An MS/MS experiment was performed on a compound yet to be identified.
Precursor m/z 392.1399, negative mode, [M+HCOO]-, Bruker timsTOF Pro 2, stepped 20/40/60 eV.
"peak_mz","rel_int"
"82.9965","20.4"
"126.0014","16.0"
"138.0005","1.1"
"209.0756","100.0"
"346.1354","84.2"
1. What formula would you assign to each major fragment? 346.1354 C16H20N5O2S-, 209.0756 C10H13N2OS-, 82.9965 C4H3S-
2. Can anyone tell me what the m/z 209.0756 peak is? C10H13N2OS-
3. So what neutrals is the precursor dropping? CH2O2 (formic acid from the adduct) to 346.1354
4. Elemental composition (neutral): C16H21N5O2S
5. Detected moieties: amide, urea, thiophene, imidazole
6. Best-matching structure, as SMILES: O=C(NCCn1ccnc1)N1CCCN(C(=O)c2ccsc2)CC1
